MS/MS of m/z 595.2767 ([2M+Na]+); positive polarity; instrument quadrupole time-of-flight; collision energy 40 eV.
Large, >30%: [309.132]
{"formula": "C15H18N4O2", "precursor_ion": "C30H36N8NaO4+"}
